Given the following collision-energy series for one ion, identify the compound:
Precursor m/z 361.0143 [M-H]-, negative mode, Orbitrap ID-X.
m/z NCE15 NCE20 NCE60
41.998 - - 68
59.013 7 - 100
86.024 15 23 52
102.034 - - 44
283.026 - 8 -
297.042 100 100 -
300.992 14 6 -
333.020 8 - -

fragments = 300.992 C15H7Cl2N2O-; 297.042 C16H10ClN2O2-; 41.998 CNO-
formula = C17H12Cl2N2O3
name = Lorazepam acetate
smiles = CC(=O)OC1N=C(c2ccccc2Cl)c2cc(Cl)ccc2NC1=O
